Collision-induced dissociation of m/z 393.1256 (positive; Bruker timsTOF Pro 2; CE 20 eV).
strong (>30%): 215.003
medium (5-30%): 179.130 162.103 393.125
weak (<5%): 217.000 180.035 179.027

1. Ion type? [M+H]+
2. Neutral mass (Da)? 392.1171
3. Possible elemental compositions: C19H22Cl2N4O (+3.2 ppm), C12H16ClF3N10 (-4.3 ppm), C14H19ClF6N4 (-4.9 ppm), C15H24ClF3O6 (-7.7 ppm), C21H23Cl2FN2 (-10.0 ppm); 162 CHNOPSFCl formulas within 10 ppm
4. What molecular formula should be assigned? C19H22Cl2N4O
5. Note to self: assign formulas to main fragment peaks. 215.003 C10H9Cl2O+; 179.130 C9H15N4+; 162.103 C9H12N3+
6. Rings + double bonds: 10
7. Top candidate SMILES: Clc1ccc2c(c1Cl)OCCCC2NC1CCN(c2ncccn2)CC1
